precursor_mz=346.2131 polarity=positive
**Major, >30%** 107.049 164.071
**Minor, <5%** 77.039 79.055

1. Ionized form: [M+H]+
2. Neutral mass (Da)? 345.2052
3. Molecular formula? C19H27N3O3
4. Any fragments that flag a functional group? 107.049 = hydroxybenzyl, 77.039 = phenyl
5. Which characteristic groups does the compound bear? amide; secondary amine; benzene ring; piperidine
6. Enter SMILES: CC1CN(C(=O)C2CC2)CCC1NCc1ccc(OCC(N)=O)cc1
7. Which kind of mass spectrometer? Bruker timsTOF Pro 2
8. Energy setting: 20/40/60 eV combined
9. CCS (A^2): 185.7
